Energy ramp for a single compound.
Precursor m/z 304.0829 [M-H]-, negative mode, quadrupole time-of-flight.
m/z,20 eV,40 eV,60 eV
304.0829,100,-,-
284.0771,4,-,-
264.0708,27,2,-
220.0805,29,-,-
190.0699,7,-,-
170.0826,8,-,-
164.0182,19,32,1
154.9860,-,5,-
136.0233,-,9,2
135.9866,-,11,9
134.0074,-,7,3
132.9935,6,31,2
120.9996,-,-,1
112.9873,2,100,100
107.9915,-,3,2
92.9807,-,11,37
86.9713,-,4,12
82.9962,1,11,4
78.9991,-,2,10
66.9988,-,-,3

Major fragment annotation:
264.0708 C13H14NO3S-, 220.0805 C12H14NOS-, 135.9866 C6H2NOS-, 92.9807 C5HS-, 82.9962 C4H3S-
What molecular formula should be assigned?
C13H17F2NO3S
Annotated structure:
O=C(NCCC1(O)CCOCC1)c1ccsc1C(F)F
Identity:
2-(difluoromethyl)-N-[2-(4-hydroxyoxan-4-yl)ethyl]thiophene-3-carboxamide
